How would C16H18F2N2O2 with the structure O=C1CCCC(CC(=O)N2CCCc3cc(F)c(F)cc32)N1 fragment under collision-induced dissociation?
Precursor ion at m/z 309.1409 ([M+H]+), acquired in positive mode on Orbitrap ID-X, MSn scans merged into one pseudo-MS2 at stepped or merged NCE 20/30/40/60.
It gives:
mz 55.018 intens 0.80 [C3H3O+]
mz 55.054 intens 0.04 [C4H7+]
mz 70.065 intens 0.17 [C4H8N+]
mz 75.023 intens 0.03 [C6H3+]
mz 98.060 intens 1.00 [C5H8NO+]
mz 113.040 intens 0.03
mz 115.035 intens 0.04 [C6H5F2+]
mz 123.035 intens 0.02
mz 140.071 intens 0.29 [C7H10NO2+]
mz 142.046 intens 0.37 [C7H6F2N+]
mz 170.078 intens 0.32 [C9H10F2N+]
mz 212.088 intens 0.08 [C11H12F2NO+]
mz 309.141 intens 0.32 [C16H19F2N2O2+]
